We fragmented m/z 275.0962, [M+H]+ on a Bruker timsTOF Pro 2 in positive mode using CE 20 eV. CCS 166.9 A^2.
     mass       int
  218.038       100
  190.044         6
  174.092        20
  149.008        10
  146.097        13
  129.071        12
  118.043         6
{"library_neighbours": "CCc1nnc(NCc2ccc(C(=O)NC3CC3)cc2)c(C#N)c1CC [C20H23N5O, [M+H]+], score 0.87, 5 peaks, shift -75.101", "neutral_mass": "274.0888", "formula": "C13H14N4OS", "precursor_ion": "C13H15N4OS+", "fragments": "218.038 C10H8N3OS+, 174.092 C11H12NO+, 146.097 C10H12N+", "name": "N-cyclopropyl-4-[(4H-1,2,4-triazol-3-ylsulfanyl)methyl]benzamide", "smiles": "O=C(NC1CC1)c1ccc(CSc2nnc[nH]2)cc1"}
